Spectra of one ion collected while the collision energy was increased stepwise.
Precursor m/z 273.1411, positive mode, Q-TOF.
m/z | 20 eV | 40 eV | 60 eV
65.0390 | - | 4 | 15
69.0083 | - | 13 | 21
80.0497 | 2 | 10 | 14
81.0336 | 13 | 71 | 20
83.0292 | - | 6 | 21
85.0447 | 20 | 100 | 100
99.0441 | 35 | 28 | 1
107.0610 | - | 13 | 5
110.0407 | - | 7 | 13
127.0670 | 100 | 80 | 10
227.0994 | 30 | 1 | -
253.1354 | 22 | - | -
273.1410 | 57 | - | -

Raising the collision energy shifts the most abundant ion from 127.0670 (C6H8FN2+) to 85.0447 (C5H6F+).
Q: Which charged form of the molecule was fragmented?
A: [M+H]+
Q: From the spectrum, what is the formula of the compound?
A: C13H18F2N2O2
Q: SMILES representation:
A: CCOC1CC(c2nc(C3CCC(F)(F)C3)no2)C1
